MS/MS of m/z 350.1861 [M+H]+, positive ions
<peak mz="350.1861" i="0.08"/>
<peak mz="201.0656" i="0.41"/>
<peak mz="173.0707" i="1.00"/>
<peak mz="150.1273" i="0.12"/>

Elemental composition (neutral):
C21H23N3O2
Major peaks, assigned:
201.0656 C11H9N2O2+; 173.0707 C10H9N2O+; 150.1273 C10H16N+
Predicted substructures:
amide, benzene ring
What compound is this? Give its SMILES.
CCCCc1ccc(NC(=O)Cc2nn(C)c(=O)c3ccccc23)cc1
Which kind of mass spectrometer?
Orbitrap ID-X
Energy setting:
NCE 30
